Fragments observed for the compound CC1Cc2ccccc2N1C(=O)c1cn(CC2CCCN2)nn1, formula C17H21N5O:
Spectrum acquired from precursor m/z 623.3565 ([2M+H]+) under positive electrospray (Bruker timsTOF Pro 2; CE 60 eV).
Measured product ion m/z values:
Masse 70.065 Int. 24 "C4H8N+" / Masse 84.081 Int. 1000 "C5H10N+" / Masse 111.092 Int. 393 / Masse 123.092 Int. 132 / Masse 134.096 Int. 38 "C9H12N+" / Masse 151.087 Int. 361 / Masse 156.081 Int. 22 / Masse 173.108 Int. 94
CCS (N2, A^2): 242.8
